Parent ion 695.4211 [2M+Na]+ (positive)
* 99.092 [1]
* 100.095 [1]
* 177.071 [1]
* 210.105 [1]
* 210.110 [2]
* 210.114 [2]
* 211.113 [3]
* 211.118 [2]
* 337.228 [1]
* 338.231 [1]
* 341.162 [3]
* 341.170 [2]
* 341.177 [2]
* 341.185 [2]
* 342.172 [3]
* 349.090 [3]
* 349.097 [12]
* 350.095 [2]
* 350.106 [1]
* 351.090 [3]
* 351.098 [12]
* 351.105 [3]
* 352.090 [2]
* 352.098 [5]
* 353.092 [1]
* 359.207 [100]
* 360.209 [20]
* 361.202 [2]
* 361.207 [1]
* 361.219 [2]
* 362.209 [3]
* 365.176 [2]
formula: C17H28N4O3
groups: alcohol; methoxy; urea; piperidine; pyrazole
smiles: N(Cc1c(C2CCC2)cnn1C)C(=O)N1CCCC(CO)(OC)C1
instrument: Bruker timsTOF Pro 2
collision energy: stepped 20/40/60 eV
ccs: 250.2
